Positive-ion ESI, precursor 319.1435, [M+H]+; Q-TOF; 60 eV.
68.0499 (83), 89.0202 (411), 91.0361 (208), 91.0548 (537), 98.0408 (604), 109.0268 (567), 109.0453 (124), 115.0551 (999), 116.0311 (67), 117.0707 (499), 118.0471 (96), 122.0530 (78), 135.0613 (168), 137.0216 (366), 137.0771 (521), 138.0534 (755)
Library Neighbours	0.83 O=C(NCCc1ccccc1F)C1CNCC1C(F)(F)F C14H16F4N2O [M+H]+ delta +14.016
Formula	C15H18F4N2O
Fragments	138.0534 C5H7F3N+; 137.0216 C5H4F3O+; 118.0471 C5H6F2N+; 109.0453 C7H6F+; 109.0268 C4H4F3+; 91.0361 C4H5F2+; 89.0202 C4H3F2+; 68.0499 C4H6N+
Diagnostic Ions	109.0453 = fluorobenzyl
Smiles	Cc1cc(F)ccc1CCNC(=O)C1CNCC1C(F)(F)F
